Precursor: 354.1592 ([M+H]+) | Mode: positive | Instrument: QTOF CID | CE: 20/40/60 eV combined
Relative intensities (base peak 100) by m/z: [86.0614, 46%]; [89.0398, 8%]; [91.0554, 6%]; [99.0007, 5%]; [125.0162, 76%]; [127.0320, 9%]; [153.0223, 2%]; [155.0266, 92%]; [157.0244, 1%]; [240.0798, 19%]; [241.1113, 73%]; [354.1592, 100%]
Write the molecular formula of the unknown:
C17H24ClN3O3
Which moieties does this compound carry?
amide; methoxy; secondary amine; tertiary amine; benzene ring; piperazine; morpholine
Candidate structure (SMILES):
COc1ccc(Cl)cc1CN1CCN(C(=O)C2COCCN2)CC1
